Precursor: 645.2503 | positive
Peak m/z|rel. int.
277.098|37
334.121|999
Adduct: [2M+Na]+
Formula: C14H21N3O3S
Precursor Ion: C28H42N6NaO6S2+
Smiles: c1ccc(S(=O)(=O)NC2CCCN(C(=O)NCC)C2)cc1
Instrument: Bruker timsTOF Pro 2
Collision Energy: 20 eV
Ccs: 240.3
